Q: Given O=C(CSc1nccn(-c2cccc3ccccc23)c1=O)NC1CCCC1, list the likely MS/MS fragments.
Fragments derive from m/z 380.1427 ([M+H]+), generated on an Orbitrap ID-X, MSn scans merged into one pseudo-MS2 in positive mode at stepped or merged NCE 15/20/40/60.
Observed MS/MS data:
ABUNDANT (above 30% of base peak): 295.0536 [C16H11N2O2S+],267.0586 [C15H11N2OS+],206.0838 | LESS ABUNDANT (5-30%): 205.0761 [C14H9N2+],207.0917,380.1424 [C21H22N3O2S+] | LOW ABUNDANCE (below 5%): 167.0729,166.0651
